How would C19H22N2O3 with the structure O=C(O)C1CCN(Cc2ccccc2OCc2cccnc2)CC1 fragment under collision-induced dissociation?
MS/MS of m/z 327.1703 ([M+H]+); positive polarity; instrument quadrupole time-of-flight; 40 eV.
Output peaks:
Peak m/z;Relative
91.0546;2
92.0502;100
128.0709;2
130.0651;4
131.0609;14
142.0873;2
143.1181;3
154.0657;4
155.0716;3
156.0802;4
167.0732;9
168.0799;7
170.0969;23
180.0810;3
183.0688;14
196.0767;7
198.0916;47
